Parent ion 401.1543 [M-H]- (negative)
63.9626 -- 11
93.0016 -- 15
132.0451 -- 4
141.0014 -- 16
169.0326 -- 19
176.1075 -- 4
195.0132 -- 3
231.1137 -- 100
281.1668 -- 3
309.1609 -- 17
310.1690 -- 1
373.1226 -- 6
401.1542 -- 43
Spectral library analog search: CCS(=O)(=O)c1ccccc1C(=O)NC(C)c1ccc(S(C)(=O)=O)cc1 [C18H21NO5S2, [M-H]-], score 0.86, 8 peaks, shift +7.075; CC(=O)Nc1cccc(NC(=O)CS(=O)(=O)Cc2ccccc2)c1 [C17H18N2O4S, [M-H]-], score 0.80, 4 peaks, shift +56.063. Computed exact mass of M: 402.1613. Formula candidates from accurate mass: C21H26N2O4S (+0.6 ppm), C13H31ClN6O2S2 (-5.6 ppm), C13H22F4N6O4 (-5.7 ppm), C21H26F4OS (-6.1 ppm), C16H24F2N6O2S (-8.4 ppm); 132 CHNOPSFCl formulas within 10 ppm. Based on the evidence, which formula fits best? C21H26N2O4S. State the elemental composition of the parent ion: C21H25N2O4S-. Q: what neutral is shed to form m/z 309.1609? C2H4O2S. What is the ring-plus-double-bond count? 10. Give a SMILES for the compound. CCC(C)NC(=O)c1ccc(CNC(=O)c2ccccc2S(=O)(=O)CC)cc1. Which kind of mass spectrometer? Bruker timsTOF Pro 2. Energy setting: stepped 20/40/60 eV. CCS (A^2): 206.8.
